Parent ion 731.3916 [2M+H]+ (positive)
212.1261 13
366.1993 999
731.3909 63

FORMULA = C19H25F2N3O2
INSTRUMENT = Bruker timsTOF Pro 2
COLLISION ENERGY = 20 eV
CCS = 256.1
